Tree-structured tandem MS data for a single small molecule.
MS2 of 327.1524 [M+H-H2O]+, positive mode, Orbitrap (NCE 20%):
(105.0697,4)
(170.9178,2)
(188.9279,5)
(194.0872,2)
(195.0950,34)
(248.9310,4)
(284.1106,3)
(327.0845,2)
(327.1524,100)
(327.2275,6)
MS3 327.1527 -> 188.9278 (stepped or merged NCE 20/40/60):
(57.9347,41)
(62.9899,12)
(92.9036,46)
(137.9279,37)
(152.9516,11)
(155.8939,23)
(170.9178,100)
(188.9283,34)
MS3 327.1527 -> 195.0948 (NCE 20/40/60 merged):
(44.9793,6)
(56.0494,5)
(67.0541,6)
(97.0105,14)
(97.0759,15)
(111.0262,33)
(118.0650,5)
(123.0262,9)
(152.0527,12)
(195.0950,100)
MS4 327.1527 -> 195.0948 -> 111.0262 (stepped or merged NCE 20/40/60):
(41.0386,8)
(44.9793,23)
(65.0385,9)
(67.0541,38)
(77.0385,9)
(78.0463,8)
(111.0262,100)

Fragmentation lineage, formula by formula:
C19H23N2OS+ -(C9H8O)-> C10H15N2S+ -(C4H8N2)-> C6H7S+
- From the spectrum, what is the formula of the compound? C19H24N2O2S
- Predicted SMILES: Cc1cccc(CC(=O)N2CCN(CC(O)c3cccs3)CC2)c1
